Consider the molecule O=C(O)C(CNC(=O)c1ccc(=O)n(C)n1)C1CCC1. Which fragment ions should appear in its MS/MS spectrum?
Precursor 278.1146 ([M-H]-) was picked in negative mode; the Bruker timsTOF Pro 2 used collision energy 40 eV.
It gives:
- +++ over 30%: 109.0401 [C5H5N2O-]
- ++ 5 to 30%: 120.0462 152.0473 [C6H6N3O2-] 188.1003 188.1081
- + up to 5%: 232.0967
CCS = 181.6
